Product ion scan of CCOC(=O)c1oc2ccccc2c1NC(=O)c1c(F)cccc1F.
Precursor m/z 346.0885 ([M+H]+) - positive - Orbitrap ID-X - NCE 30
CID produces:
141.014|0.42(C7H3F2O+) 186.018|0.08(C10H4NO3+) 300.047|1.00(C16H8F2NO3+)
